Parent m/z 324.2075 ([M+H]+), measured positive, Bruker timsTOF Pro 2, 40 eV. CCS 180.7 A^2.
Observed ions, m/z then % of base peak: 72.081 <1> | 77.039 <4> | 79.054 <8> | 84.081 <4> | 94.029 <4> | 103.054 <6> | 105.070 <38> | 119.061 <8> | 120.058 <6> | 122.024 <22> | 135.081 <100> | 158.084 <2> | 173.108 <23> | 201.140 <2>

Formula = C20H25N3O
Smiles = COc1ccccc1C(C)NC(c1nc2ccccc2[nH]1)C(C)C
